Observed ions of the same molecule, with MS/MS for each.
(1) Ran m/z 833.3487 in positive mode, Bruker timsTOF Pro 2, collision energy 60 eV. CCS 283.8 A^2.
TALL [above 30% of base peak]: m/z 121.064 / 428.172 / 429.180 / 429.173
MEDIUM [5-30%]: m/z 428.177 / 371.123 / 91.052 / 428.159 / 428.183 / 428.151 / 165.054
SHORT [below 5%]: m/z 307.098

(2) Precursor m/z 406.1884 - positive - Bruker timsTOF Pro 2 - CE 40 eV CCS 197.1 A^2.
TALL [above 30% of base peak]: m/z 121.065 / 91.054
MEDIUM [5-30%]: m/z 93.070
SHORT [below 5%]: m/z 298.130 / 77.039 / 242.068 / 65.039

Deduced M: 405.1797 from 833.3487 as [2M+Na]+; 405.1811 from 406.1884 as [M+H]+.
Question: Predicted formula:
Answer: C22H23N5O3
Question: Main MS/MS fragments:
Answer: from the [M+H]+ precursor, 121.065 C8H9O+, 93.070 C7H9+, 91.054 C7H7+
Question: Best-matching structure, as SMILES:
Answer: CCCCn1c(=O)[nH]c(=O)c2c1nc(-c1ccccn1)n2Cc1ccccc1OC
